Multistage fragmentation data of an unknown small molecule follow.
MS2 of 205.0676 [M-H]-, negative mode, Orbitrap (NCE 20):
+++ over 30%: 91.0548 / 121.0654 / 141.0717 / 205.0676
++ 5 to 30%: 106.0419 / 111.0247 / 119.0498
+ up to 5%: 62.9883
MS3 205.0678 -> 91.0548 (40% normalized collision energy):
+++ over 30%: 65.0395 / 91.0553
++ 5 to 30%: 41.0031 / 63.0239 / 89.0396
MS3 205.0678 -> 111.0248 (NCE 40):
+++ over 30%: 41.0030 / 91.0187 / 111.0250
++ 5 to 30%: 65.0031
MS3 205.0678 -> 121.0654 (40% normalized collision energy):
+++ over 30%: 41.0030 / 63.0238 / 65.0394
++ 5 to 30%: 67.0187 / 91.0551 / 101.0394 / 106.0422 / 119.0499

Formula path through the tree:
C9H11F2O3- -(C2H4F2O3)-> C7H7-
C9H11F2O3- -(C3H7FO2)-> C6H4FO-
C9H11F2O3- -(CH2F2O2)-> C8H9O-
formula: C9H12F2O3
smiles: C1COCCC1C1(C(=O)O)CC1(F)F
